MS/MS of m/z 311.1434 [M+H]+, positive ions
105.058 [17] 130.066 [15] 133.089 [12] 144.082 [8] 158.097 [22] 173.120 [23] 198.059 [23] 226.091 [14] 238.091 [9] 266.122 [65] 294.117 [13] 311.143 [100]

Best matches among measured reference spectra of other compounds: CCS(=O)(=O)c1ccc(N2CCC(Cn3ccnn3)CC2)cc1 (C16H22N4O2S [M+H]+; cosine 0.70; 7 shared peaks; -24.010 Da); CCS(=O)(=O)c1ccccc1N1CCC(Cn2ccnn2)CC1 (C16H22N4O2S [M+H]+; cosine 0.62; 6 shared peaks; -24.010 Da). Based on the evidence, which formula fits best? C15H22N2O3S. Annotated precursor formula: C15H23N2O3S+. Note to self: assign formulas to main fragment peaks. 266.122 C14H20NO2S+, 198.059 C9H12NO2S+, 173.120 C12H15N+. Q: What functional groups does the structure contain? amide, sulfone, aniline nitrogen, benzene ring, piperidine. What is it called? 1-[4-(ethanesulfonyl)phenyl]-6-methylpiperidine-3-carboxamide. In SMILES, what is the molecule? CCS(=O)(=O)c1ccc(N2CC(C(N)=O)CCC2C)cc1. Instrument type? Bruker timsTOF Pro 2. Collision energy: 20/40/60 eV combined. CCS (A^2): 175.6.
